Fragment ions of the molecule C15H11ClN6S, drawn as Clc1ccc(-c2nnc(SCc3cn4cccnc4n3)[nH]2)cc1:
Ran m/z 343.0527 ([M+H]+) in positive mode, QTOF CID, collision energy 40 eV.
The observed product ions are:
peak      m/z       rel. int. annotation
---------------------------------------
1         79.030    2
2         106.041   16
3         120.056   5         C6H6N3+
4         132.056   100       C7H6N3+
5         164.028   35        C7H6N3S+
6         180.033   3         C8H7ClN3+
